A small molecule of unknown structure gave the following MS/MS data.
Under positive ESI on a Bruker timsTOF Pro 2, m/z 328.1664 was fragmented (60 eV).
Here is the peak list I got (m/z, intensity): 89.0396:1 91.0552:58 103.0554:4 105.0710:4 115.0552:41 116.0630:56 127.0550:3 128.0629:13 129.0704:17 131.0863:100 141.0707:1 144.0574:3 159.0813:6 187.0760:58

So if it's [M+H]+, the molecule itself is 328.1664 - 1.0073 = 327.1591 Da.
Elemental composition C18H21N3O3 (+2.5 ppm, RDBE 10), picked from 36 formulas within 10 ppm.
Diagnostic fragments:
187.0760 C12H11O2+, loss of C6H11N3O
159.0813 C11H11O+, loss of C7H11N3O2
131.0863 C10H11+, loss of C8H11N3O3
129.0704 C10H9+, loss of C8H13N3O3
128.0629 C10H8+, loss of C8H14N3O3
116.0630 C9H8+, loss of C9H14N3O3
115.0552 C9H7+, loss of C9H15N3O3
Likely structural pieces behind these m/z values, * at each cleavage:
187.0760 *C(=O)c1oc2c(C)ccc(C)c2c1C
159.0813 *c1oc2c(C)ccc(C)c2c1C
Answer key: 3,4,7-trimethyl-N-[2-(3-methyl-1,2,4-oxadiazol-5-yl)propan-2-yl]-1-benzofuran-2-carboxamide (C18H21N3O3); SMILES Cc1noc(C(C)(C)NC(=O)c2oc3c(C)ccc(C)c3c2C)n1
